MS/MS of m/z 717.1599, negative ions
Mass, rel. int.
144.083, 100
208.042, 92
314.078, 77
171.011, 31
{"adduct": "[2M-H]-", "formula": "C18H17NO5S", "fragments": "171.011 C7H7O3S-, 144.083 C10H10N-", "smiles": "COc1cc(S(=O)(=O)N2CC3(CC3)c3ccccc32)ccc1C(=O)O", "instrument": "Bruker timsTOF Pro 2", "collision_energy": "60 eV", "ccs": "248.2"}
